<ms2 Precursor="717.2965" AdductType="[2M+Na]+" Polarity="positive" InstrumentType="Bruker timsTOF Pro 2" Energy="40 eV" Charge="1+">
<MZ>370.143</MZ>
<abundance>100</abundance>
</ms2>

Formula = C19H22FNO4
